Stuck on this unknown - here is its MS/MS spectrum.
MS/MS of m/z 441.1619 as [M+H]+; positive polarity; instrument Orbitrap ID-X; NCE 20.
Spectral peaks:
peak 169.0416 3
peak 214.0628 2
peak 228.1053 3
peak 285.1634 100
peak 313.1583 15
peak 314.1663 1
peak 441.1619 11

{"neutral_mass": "440.1537", "precursor_ion": "C21H30ClN2O4S+", "fragments": "313.1583 C15H25N2O3S+; 285.1634 C14H25N2O2S+; 228.1053 C11H18NO2S+", "formula": "C21H29ClN2O4S", "groups": "amide; sulfonamide; benzene ring; aryl chloride", "smiles": "CC(C)(Oc1ccc(Cl)cc1)C(=O)NC1C2CC3CC1CC(NS(C)(=O)=O)(C3)C2"}
